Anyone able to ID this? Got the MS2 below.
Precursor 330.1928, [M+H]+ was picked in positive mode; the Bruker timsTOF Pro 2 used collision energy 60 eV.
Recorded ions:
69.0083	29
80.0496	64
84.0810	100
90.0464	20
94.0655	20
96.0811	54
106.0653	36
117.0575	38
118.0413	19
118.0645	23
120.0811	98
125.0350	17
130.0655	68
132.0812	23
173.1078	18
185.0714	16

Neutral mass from [M+H]+: 330.1928 - 1.0073 = 329.1855 Da.
At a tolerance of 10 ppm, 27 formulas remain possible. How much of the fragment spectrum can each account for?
C17H23N5O2 +1.1 ppm, 100%
C14H24FN5O3 -2.4 ppm, 84%
C15H22F3N5 +8.5 ppm, 90%
C12H21F2N9 -9.9 ppm, 93%
Second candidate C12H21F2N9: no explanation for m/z 69.0083. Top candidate C17H23N5O2: C2HN2O+.
Most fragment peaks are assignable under C17H23N5O2, so it is kept (+1.1 ppm, RDBE 9).
Main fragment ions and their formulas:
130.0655 C9H8N+, loss of C8H16N4O2
120.0811 C8H10N+, loss of C9H14N4O2
117.0575 C8H7N+, loss of C9H17N4O2
106.0653 C7H8N+, loss of C10H16N4O2
96.0811 C6H10N+, loss of C11H14N4O2
84.0810 C5H10N+, loss of C12H14N4O2
80.0496 C5H6N+, loss of C12H18N4O2
Substructures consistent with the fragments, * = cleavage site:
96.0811 *CC1CCN(C)C1*
84.0810 *C1CCN(C)C1*
80.0496 *c1cccnc1
Compound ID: 3-methyl-1-(4-methyl-1,2-oxazol-3-yl)-3-{[(2R,3S)-1-methyl-2-(pyridin-3-yl)pyrrolidin-3-yl]methyl}urea; molecular formula C17H23N5O2; SMILES Cc1conc1NC(=O)N(C)CC1CCN(C)C1c1cccnc1
